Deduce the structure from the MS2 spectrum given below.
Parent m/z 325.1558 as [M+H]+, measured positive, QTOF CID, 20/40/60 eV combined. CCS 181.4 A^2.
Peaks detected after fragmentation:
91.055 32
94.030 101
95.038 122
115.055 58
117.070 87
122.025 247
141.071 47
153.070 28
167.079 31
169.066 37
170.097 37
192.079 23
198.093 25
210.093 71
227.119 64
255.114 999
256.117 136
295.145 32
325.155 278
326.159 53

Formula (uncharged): C19H20N2O3. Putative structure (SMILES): c1cc(C(=O)NCC2Cc3ccccc32)cc(OC2CCOC2)n1. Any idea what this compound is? N-({bicyclo[4.2.0]octa-1,3,5-trien-7-yl}methyl)-2-(oxolan-3-yloxy)pyridine-4-carboxamide.
